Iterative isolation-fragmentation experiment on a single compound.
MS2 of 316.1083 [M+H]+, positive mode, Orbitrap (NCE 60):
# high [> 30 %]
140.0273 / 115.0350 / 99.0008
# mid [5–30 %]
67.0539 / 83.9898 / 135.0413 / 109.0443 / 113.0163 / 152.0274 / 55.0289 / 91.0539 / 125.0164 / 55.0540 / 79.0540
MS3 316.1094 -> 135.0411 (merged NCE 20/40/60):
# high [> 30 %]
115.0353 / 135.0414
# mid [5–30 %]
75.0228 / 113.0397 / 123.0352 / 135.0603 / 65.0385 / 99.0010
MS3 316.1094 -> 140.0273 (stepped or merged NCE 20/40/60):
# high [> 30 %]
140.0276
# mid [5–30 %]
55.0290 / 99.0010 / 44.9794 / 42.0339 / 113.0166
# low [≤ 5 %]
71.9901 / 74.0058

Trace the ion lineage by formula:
C14H17F3N3S+ -(C8H11N3S)-> C6H6F3+
C14H17F3N3S+ -(C9H11F3)-> C5H6N3S+
1. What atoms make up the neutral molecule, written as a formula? C14H16F3N3S
2. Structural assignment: Cc1nsc(N2CCC(C(F)(F)F)C3(CCC3)C2)c1C#N
